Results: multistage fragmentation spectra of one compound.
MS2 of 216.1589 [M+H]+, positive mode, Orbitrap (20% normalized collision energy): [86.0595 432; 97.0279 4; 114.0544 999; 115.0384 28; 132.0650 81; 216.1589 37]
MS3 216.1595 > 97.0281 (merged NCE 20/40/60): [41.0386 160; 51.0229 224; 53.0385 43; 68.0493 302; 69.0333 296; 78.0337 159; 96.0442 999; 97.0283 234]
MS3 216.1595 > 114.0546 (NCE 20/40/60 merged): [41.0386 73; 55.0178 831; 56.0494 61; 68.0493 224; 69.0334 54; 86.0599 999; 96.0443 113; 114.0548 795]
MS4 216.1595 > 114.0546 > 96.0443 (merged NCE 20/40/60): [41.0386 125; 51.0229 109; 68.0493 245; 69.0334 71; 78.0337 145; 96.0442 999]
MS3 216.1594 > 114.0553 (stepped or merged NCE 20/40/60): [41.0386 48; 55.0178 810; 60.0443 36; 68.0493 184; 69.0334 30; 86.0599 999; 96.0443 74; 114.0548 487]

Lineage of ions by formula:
C11H22NO3+ -(C6H17NO)-> C5H5O2+
C11H22NO3+ -(C6H14O)-> C5H8NO2+ -(H2O)-> C5H6NO+
Formula: C11H21NO3
Class: Organic acids and derivatives > Carboxylic acids and derivatives > Amino acids, peptides, and analogues
Name: Hexaminolevulinate
Smiles: CCCCCCOC(=O)CCC(=O)CN
